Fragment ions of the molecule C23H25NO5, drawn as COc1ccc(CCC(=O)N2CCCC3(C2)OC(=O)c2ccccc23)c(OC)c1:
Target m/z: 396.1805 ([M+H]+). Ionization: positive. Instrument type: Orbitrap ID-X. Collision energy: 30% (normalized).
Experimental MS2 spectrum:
  151.075[27]
  186.091[12]
  204.102[100]
  396.181[2]
